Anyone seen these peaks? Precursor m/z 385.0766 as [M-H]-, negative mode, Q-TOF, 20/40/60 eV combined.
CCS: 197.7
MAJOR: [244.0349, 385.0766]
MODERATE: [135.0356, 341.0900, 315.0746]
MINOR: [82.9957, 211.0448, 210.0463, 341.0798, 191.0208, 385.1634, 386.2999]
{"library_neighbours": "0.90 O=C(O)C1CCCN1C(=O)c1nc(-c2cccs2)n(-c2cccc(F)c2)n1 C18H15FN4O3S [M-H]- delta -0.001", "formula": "C18H15FN4O3S", "fragments": "341.0900 C17H14FN4OS-; 315.0746 C15H12FN4OS-; 244.0349 C12H7FN3S-; 82.9957 C4H3S-", "neutral_losses": "CO2 (carbon dioxide) to 341.0900", "smiles": "O=C(O)C1CCCN1C(=O)c1nc(-c2cccs2)n(-c2ccc(F)cc2)n1"}
